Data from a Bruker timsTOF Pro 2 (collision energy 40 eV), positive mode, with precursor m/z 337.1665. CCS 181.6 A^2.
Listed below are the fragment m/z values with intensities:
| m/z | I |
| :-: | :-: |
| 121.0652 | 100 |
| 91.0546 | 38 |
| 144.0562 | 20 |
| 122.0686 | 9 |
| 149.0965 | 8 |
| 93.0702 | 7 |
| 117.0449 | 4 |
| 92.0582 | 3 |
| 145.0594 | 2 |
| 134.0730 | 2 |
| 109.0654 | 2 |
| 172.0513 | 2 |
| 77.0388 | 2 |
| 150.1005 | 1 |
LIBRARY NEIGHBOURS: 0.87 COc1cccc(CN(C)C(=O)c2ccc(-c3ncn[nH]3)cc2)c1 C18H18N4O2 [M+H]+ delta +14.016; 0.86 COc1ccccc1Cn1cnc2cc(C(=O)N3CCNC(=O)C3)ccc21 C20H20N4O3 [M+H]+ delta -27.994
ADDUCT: [M+H]+
FORMULA: C19H20N4O2
FRAGMENTS: 144.0562 C8H6N3+; 121.0652 C8H9O+; 91.0546 C7H7+
SMILES: COc1ccccc1C(C)CNC(=O)c1cccc(-n2cccn2)n1
